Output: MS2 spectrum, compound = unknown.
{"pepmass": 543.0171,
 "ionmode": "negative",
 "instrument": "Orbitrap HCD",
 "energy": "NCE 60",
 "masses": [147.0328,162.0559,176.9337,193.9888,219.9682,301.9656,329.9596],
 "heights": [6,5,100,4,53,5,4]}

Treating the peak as [M-H]- leaves a neutral of 543.0171 + 1.0073 = 544.0244 Da.
395 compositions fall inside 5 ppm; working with C23H17Cl2F3N2O4S (+1.0 ppm; RDBE 14).
Reading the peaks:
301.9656 C12H4ClF3NOS-, loss of C11H12ClNO3
219.9682 C7HF3NO2S-, loss of C16H15Cl2NO2
193.9888 C6H3F3NOS-, loss of C17H13Cl2NO3
176.9337 C6H3Cl2S-, loss of C17H13F3N2O4
162.0559 C9H8NO2-, loss of C14H8Cl2F3NO2S
Portions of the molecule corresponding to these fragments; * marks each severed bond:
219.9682 *Sc1cc(C(F)(F)F)[nH]c(=O)c1C(*)=O
193.9888 *Sc1cc(C(F)(F)F)[nH]c(=O)c1*
176.9337 *Sc1c(Cl)cccc1Cl
The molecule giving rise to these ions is COc1cc2c(cc1OC)CN(C(=O)c1c(Sc3c(Cl)cccc3Cl)cc(C(F)(F)F)[nH]c1=O)C2 (C23H17Cl2F3N2O4S).
